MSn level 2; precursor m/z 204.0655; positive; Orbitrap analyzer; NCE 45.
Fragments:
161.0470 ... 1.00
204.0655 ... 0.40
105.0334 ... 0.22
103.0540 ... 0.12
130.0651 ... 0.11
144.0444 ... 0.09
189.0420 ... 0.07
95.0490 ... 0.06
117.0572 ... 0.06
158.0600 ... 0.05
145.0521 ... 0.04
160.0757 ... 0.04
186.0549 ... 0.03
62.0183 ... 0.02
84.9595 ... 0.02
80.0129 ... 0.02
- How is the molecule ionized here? [M+H]+
- Give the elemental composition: C11H9NO3
- Substructure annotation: carboxylic acid; benzene ring
- Assigned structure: c1cccc(-c2cc(CC(=O)O)no2)c1
